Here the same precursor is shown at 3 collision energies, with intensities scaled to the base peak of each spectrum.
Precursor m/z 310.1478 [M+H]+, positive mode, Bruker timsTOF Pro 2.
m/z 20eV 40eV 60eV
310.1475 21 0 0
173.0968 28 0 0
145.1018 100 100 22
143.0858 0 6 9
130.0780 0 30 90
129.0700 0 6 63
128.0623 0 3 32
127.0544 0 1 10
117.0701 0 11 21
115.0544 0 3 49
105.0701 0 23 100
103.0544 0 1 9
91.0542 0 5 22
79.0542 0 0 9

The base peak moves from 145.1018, C11H13+, at the lowest energy to 105.0701, C8H9+, at the highest.
fragments	173.0968 C12H13O+, 145.1018 C11H13+, 130.0780 C10H10+, 129.0700 C10H9+, 128.0623 C10H8+, 127.0544 C10H7+, 117.0701 C9H9+, 115.0544 C9H7+
formula	C16H23NO3S
smiles	Cc1cc(C)cc(C2(C(=O)NCCCS(C)(=O)=O)CC2)c1
